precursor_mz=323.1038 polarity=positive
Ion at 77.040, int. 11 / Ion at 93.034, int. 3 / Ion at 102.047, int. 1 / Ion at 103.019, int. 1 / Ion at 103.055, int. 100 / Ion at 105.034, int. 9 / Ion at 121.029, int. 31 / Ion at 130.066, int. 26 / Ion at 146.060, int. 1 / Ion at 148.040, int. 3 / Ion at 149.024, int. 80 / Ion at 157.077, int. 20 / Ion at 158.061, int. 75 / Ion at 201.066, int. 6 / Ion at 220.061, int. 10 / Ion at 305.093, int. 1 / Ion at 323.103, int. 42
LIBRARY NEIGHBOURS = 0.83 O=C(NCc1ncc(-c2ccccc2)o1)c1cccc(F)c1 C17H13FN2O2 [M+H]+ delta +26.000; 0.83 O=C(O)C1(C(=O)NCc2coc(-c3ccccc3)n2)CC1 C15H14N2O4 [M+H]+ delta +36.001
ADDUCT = [M+H]+
FORMULA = C18H14N2O4
FRAGMENTS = 201.066 C11H9N2O2+, 158.061 C10H8NO+, 157.077 C10H9N2+, 149.024 C8H5O3+, 130.066 C9H8N+, 121.029 C7H5O2+, 105.034 C7H5O+, 77.040 C6H5+
DIAGNOSTIC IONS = 105.034 = benzoyl; 77.040 = phenyl
SMILES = c1oc(-c2ccccc2)nc1CNC(=O)c1cccc(C(=O)O)c1
INSTRUMENT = Bruker timsTOF Pro 2
COLLISION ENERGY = stepped 20/40/60 eV
CCS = 179.1
